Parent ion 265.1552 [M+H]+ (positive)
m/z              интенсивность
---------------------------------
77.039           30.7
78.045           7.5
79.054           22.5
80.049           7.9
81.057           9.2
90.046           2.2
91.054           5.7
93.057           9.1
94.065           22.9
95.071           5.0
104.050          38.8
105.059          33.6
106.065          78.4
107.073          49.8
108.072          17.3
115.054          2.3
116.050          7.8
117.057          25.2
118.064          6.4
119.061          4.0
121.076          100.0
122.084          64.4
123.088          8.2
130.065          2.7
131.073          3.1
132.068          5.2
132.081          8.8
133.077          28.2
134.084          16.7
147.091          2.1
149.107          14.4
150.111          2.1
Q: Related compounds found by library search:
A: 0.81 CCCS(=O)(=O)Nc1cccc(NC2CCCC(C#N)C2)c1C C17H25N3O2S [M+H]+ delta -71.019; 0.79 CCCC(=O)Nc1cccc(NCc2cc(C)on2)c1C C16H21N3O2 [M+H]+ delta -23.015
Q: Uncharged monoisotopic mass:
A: 264.1474
Q: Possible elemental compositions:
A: C7H20N8OS (-0.6 ppm), C14H20N2O3 (+2.0 ppm), C12H22F2N2S (+2.8 ppm); 12 CHNOPSFCl formulas within 10 ppm
Q: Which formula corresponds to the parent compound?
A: C14H20N2O3
Q: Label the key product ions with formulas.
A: 122.084 C7H10N2+; 121.076 C7H9N2+; 106.065 C7H8N+
Q: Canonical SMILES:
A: CCC(=O)Nc1cccc(NC(C)C(=O)OC)c1C
Q: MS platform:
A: Bruker timsTOF Pro 2
Q: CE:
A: 60 eV
Q: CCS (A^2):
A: 163.4
